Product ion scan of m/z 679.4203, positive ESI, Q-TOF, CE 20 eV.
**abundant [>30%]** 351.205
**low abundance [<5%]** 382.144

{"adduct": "[2M+Na]+", "neutral_mass": "328.2151", "formula": "C20H28N2O2", "fragments": "351.205 C20H28N2NaO2+"}
